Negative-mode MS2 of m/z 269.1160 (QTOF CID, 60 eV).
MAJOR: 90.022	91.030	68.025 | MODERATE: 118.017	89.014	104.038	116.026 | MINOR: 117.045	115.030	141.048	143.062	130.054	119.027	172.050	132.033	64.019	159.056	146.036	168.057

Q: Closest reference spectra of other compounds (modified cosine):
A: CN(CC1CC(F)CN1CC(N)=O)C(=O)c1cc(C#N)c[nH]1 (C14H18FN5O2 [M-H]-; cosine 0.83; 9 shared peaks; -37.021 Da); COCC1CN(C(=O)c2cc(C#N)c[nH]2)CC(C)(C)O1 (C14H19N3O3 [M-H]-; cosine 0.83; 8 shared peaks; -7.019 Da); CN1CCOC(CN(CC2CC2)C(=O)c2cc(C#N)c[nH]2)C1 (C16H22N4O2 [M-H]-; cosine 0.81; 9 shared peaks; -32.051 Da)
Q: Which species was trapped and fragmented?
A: [M-H]-
Q: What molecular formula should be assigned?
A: C13H14N6O
Q: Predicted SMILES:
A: C(#N)c1c[nH]c(C(=O)N2CCCC2Cn2ccnn2)c1
